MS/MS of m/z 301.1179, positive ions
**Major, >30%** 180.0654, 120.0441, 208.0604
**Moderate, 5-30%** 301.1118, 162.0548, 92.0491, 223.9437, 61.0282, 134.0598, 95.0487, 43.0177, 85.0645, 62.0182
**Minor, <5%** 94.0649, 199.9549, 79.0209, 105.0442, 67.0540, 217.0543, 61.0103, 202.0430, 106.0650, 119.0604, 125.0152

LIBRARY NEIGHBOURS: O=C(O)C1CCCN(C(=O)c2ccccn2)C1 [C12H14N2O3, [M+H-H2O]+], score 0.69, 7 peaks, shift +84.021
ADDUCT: [M+H]+
CANDIDATE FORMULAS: C16H16N2O4 (-1.3 ppm), C8H18ClFN6O3 (-2.2 ppm), C11H25ClN2OS2 (+3.1 ppm), C7H15F3N8S (+4.6 ppm); 20 CHNOPSFCl formulas within 5 ppm
FORMULA: C16H16N2O4
PRECURSOR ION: C16H17N2O4+
SMILES: O=C(Nc1ccccc1)C(O)C(O)C(=O)Nc1ccccc1
INSTRUMENT: Orbitrap ID-X
COLLISION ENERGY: NCE 20/30/60 merged
